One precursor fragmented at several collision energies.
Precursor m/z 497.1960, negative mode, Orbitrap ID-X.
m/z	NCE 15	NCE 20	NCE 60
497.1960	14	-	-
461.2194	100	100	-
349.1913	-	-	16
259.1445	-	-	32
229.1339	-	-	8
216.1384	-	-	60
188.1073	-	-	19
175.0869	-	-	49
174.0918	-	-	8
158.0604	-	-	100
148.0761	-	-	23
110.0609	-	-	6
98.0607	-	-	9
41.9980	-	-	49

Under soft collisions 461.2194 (C26H29N4O4-) leads; under hard collisions 158.0604 (C10H8NO-) leads.
Question: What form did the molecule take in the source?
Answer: [M+Cl]-
Question: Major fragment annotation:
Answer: 461.2194 C26H29N4O4-; 349.1913 C22H25N2O2-; 259.1445 C15H19N2O2-; 216.1384 C14H18NO-; 188.1073 C12H14NO-; 175.0869 C10H11N2O-; 158.0604 C10H8NO-; 148.0761 C9H10NO-
Question: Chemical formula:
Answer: C26H30N4O4
Question: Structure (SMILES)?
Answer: C1(=O)NC(=O)NC1(C)c1cccc(CNC(=O)C2CCCN(C(=O)c3cc(C)cc(C)c3)C2)c1
